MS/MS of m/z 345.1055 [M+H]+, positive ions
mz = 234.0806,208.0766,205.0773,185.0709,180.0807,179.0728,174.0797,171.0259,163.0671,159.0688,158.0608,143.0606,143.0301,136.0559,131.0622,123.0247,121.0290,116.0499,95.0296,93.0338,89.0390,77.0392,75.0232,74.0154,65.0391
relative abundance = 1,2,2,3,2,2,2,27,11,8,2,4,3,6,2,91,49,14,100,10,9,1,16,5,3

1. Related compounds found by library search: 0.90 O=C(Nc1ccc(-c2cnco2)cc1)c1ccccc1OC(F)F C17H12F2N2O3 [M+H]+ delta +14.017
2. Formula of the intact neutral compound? C18H14F2N2O3
3. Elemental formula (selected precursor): C18H15F2N2O3+
4. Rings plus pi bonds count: 12
5. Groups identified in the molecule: amide, benzene ring
6. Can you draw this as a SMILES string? Cc1ncc(-c2ccc(NC(=O)c3ccccc3OC(F)F)cc2)o1
7. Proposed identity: 2-(difluoromethoxy)-N-[4-(2-methyl-1,3-oxazol-5-yl)phenyl]benzamide
8. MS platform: Bruker timsTOF Pro 2
9. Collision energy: 60 eV
10. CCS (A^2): 186.8
